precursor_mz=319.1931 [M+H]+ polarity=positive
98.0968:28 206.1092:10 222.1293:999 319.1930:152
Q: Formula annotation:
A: C17H23FN4O
Q: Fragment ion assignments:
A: 222.1293 C13H17FNO+
Q: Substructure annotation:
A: tertiary amine; benzene ring; piperidine; aryl fluoride
Q: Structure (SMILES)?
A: Cc1nnc(CN2CCCC(OCc3ccccc3F)C2)n1C
Q: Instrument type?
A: Bruker timsTOF Pro 2
Q: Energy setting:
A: 20 eV
Q: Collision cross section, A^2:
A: 173.4
